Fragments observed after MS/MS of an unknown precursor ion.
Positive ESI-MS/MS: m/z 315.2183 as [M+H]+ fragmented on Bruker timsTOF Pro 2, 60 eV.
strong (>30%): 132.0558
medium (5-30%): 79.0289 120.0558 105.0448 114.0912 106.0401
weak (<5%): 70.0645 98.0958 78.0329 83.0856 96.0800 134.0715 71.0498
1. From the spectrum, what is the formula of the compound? C18H26N4O
2. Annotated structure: c1cn2c(CN3CCC(OC4CCCCC4)CC3)cnc2cn1
